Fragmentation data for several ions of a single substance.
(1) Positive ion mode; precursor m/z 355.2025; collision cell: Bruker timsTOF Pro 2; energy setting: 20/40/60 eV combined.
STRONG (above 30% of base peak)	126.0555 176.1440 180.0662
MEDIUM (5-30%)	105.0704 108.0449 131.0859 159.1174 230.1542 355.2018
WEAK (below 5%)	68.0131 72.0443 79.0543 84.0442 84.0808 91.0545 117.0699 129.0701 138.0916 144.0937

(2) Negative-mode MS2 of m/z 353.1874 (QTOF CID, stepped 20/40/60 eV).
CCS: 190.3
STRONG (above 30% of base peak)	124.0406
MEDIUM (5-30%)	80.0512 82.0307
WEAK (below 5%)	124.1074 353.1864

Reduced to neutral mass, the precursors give 354.1952 from 355.2025 as [M+H]+; 354.1947 from 353.1874 as [M-H]-.
FORMULA: C21H26N2O3
FRAGMENTS: from the [M+H]+ precursor, 180.0662 C9H10NO3+, 176.1440 C12H18N+, 159.1174 C12H15+, 126.0555 C6H8NO2+, 105.0704 C8H9+
SMILES: Cc1ccc(C2CCCCN2C(=O)CCn2c(C)cc(O)cc2=O)cc1
